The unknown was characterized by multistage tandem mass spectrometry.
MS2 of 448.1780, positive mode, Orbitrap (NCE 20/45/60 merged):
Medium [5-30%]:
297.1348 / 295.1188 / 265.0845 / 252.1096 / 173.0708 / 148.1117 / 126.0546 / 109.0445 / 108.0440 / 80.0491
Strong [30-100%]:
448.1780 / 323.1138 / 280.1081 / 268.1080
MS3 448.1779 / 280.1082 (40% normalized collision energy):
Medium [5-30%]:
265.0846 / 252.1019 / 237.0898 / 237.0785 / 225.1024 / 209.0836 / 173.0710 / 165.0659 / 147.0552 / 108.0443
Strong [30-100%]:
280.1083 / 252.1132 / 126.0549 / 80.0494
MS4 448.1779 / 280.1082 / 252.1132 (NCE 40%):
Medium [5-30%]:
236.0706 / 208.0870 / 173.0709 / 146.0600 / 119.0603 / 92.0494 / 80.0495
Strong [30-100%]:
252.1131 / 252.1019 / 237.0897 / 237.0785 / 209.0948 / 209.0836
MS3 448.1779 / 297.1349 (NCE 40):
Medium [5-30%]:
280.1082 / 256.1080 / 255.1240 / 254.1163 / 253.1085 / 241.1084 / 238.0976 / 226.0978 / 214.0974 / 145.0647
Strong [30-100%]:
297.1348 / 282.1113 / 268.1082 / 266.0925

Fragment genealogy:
C24H23FN5O3+, minus C8H9FN2O gives C16H14N3O2+, minus CO gives C15H14N3O+
C24H23FN5O3+, minus C8H6FNO gives C16H17N4O2+
Q: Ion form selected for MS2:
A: [M+H]+
Q: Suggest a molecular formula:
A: C24H22FN5O3
Q: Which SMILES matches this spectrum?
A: COc1ccc(-c2cc3nc4c(c(=O)n3[nH]2)CN(C(=O)NCc2cccc(F)c2)CC4)cc1
